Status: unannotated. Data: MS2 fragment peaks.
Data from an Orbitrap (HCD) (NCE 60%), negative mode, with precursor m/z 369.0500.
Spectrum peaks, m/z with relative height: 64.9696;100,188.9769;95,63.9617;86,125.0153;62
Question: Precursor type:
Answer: [M-H]-
Question: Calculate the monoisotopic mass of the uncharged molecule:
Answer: 370.0576
Question: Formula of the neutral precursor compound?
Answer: C16H19ClN2O2S2
Question: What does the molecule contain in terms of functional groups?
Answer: tertiary amine, sulfonamide, benzene ring, pyrrolidine, thiophene, aryl chloride
Question: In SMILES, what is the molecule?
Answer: Cc1ccc(Cl)cc1S(=O)(=O)NC1CCN(Cc2ccsc2)C1
